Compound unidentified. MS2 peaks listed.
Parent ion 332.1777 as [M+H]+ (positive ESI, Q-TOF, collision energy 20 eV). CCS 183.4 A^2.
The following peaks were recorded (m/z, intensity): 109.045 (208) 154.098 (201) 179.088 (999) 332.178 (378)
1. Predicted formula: C18H22FN3O2
2. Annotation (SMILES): Cc1cc(C)n(CC(=O)NC(c2ccc(F)cc2)C2CCCO2)n1
3. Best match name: 2-(3,5-dimethyl-1H-pyrazol-1-yl)-N-[(4-fluorophenyl)(oxolan-2-yl)methyl]acetamide
